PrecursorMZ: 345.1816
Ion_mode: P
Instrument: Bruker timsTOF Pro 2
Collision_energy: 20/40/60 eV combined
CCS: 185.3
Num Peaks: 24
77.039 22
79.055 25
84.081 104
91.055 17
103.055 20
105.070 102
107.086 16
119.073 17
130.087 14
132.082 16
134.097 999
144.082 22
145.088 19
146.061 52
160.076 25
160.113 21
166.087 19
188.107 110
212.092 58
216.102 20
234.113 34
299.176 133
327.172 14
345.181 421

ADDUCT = [M+H]+
FORMULA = C19H24N2O4
GROUPS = carboxylic acid, amide, lactam, benzene ring
NAME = 1-[1-(2,3-dimethylphenyl)-5-oxopyrrolidine-3-amido]cyclopentane-1-carboxylic acid
SMILES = C1C(=O)N(c2cccc(C)c2C)CC1C(=O)NC1(C(=O)O)CCCC1
